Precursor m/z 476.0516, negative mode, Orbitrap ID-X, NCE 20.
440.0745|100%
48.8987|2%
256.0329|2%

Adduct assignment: [M+Cl]-. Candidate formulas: C21H19N3O4S2 (+1.1 ppm), C13H21ClN5O8P (+1.3 ppm), C13H20F4NO9P (+2.3 ppm), C16H11F4N7O4 (+3.0 ppm), C15H21F2N3O6S2 (-4.0 ppm); 139 CHNOPSFCl formulas within 5 ppm. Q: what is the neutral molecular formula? C21H19N3O4S2. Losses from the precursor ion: ClH (hydrogen chloride) to 440.0745. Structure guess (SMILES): Cc1ccc(C)c(NS(=O)(=O)c2ccc(NC3=NS(=O)(=O)c4ccccc43)cc2)c1. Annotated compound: N-(2,5-dimethylphenyl)-4-[(1,1-dioxido-1,2-benzisothiazol-3-yl)amino]benzenesulfonamide.
